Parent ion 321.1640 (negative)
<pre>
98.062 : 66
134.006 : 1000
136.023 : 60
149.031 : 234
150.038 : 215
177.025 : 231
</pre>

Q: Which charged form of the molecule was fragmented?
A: [M-H]-
Q: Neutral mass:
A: 322.1715
Q: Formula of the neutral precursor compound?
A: C17H26N2O2S
Q: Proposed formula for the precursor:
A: C17H25N2O2S-
Q: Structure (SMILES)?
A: CC(C)Sc1ccc(C(C)NC(=O)N2CCCC(O)C2)cc1
Q: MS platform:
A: Bruker timsTOF Pro 2
Q: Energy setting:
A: 40 eV
Q: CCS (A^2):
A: 184.1
